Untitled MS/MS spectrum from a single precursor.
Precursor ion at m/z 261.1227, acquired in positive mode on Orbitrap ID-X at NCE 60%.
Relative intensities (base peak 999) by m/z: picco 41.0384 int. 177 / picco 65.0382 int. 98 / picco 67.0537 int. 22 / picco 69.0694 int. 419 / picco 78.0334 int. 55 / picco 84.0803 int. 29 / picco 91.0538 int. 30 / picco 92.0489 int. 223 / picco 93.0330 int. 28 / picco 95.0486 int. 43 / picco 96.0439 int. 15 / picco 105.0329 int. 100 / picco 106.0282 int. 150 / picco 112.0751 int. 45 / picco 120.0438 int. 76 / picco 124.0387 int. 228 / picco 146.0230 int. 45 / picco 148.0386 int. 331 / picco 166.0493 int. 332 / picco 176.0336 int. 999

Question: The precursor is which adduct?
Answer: [M+H]+
Question: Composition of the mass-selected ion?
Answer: C14H17N2O3+
Question: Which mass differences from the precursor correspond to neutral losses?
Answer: C5H11N (piperidine) to 176.0336
Question: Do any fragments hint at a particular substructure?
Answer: 105.0329 = benzoyl
Question: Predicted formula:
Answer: C14H16N2O3
Question: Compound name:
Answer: 6-(piperidin-1-ylcarbonyl)-2H-1,4-benzoxazin-3(4H)-one
Question: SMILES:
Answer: O=C1COc2ccc(C(=O)N3CCCCC3)cc2N1
